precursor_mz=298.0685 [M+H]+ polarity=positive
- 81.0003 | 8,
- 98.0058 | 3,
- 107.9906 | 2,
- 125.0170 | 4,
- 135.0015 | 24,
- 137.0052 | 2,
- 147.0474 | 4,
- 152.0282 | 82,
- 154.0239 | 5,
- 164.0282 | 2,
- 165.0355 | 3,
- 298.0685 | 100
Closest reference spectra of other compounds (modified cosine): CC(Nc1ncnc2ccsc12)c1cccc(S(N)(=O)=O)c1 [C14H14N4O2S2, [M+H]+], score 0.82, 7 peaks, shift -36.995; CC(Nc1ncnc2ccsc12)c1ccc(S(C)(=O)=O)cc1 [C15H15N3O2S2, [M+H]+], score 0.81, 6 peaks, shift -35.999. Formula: C12H15N3O2S2. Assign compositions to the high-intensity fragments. 152.0282 C6H6N3S+, 147.0474 C6H11O2S+, 135.0015 C6H3N2S+, 98.0058 C4H4NS+, 81.0003 CH5O2S+. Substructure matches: sulfone, thiophene, pyrimidine. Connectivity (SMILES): CC(Nc1ncnc2ccsc12)C1(S(C)(=O)=O)CC1. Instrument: Bruker timsTOF Pro 2. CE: 20/40/60 eV combined. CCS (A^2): 164.4.
